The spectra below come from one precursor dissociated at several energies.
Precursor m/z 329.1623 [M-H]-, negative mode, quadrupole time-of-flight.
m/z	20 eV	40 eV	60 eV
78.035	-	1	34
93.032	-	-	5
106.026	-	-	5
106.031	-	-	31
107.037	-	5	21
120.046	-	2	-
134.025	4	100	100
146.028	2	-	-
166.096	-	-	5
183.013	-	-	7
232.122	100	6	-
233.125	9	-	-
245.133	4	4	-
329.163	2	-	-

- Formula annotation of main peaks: 134.025 C7H4NO2-, 106.031 C6H4NO-, 78.035 C5H4N-
- Based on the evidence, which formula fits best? C17H22N4O3
- Identity: N-{4-[(3-methyl-1,2,4-oxadiazol-5-yl)methoxy]phenyl}-3-(pyrrolidin-3-yl)propanamide
- Can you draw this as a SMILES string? Cc1noc(COc2ccc(NC(=O)CCC3CCNC3)cc2)n1
